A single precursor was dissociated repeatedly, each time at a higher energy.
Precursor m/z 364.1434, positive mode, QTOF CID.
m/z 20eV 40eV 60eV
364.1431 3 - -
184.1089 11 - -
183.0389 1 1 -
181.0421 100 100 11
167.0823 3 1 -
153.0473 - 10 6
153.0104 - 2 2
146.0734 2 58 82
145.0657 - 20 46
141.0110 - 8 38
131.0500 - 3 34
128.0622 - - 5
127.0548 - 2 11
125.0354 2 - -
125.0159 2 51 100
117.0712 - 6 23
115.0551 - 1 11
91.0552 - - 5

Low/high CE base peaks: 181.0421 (C10H10ClO+) / 125.0159 (C7H6Cl+).
Question: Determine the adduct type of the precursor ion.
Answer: [M+H]+
Question: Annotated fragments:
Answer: 184.1089 C8H14N3O2+, 181.0421 C10H10ClO+, 153.0473 C9H10Cl+, 145.0657 C10H9O+, 141.0110 C7H6ClO+, 131.0500 C9H7O+, 127.0548 C10H7+, 125.0159 C7H6Cl+
Question: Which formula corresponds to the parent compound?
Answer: C18H22ClN3O3
Question: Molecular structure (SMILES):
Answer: C(=O)(CCc1nc(C(C)C)no1)NC1CCCOc2cc(Cl)ccc21
